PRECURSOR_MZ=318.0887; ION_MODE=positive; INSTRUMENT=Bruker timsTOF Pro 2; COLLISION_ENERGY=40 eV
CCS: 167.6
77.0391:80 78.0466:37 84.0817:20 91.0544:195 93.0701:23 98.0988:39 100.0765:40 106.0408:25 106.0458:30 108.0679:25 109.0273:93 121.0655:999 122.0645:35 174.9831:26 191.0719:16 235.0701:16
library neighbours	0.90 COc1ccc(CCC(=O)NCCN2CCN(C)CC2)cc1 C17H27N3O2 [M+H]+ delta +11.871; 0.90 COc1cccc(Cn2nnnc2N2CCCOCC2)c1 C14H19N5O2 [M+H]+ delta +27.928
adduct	[M+Na]+
formula	C13H17N3O3S
rdbe	7
groups	sulfone; methoxy; benzene ring
smiles	CCn1c(C)nnc1S(=O)(=O)Cc1cccc(OC)c1
name	4-ethyl-3-[(3-methoxyphenyl)methanesulfonyl]-5-methyl-4H-1,2,4-triazole
